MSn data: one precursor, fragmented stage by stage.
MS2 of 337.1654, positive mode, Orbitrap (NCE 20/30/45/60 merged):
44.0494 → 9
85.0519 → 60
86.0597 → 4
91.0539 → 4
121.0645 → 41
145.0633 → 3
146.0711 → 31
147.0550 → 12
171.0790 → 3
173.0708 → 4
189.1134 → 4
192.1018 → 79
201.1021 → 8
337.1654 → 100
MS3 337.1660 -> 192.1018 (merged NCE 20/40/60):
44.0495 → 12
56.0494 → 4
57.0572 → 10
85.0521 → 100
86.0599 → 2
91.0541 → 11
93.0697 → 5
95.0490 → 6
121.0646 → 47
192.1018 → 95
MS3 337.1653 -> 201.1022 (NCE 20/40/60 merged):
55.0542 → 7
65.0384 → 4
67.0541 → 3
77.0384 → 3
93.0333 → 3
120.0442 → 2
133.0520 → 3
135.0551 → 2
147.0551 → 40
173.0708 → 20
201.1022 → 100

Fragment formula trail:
C19H21N4O2+ -(C8H7N3)-> C11H14NO2+
adduct	[M+H]+
formula	C19H20N4O2
smiles	c1(-c2ccccn2)ccn(CCNC(=O)COc2ccccc2C)n1
